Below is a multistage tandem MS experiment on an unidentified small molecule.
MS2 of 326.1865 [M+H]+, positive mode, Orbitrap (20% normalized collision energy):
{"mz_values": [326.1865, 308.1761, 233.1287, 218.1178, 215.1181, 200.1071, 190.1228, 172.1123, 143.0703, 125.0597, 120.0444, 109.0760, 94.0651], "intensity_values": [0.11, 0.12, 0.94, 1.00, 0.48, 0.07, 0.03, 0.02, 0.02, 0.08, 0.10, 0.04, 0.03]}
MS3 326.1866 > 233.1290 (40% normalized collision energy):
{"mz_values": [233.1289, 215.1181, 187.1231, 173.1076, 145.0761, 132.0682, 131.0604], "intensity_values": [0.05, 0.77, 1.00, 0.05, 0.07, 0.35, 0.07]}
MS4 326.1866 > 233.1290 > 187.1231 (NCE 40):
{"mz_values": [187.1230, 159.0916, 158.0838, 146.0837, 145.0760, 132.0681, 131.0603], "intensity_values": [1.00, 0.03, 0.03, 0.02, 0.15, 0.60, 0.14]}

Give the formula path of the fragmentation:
C19H24N3O2+ -(C6H7N)-> C13H17N2O2+ -(CH2O2)-> C12H15N2+
Question: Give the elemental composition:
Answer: C19H23N3O2
Question: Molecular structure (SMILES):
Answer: Nc1ccccc1NC(=O)CCCCCC(=O)Nc1ccccc1
